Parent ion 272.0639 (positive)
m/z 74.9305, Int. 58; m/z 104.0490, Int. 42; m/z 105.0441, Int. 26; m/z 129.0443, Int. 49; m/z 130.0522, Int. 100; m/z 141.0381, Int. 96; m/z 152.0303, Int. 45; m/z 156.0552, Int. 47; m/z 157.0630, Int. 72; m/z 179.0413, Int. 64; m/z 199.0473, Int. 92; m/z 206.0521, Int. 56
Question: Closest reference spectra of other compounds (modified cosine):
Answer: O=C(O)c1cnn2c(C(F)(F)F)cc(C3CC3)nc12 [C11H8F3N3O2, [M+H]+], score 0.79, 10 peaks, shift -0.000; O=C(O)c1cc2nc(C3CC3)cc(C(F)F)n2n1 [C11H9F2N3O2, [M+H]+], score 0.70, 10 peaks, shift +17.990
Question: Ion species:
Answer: [M+H]+
Question: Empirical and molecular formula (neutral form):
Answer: C11H8F3N3O2
Question: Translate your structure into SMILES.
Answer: O=C(O)c1cc2nc(C3CC3)cc(C(F)(F)F)n2n1
Question: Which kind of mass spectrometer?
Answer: Orbitrap ID-X
Question: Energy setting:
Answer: NCE 60
